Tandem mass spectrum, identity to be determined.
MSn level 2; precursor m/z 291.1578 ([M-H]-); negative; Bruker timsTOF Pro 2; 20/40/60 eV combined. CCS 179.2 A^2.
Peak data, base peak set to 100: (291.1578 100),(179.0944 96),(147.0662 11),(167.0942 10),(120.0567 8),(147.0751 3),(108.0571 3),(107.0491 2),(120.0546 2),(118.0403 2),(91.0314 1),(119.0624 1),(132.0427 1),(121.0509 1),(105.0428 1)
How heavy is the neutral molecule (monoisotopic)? 292.1648. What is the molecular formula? C13H20N6O2. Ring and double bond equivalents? 7. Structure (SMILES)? CCCc1noc(CN2CC(OC)C(c3c[nH]nn3)C2)n1.
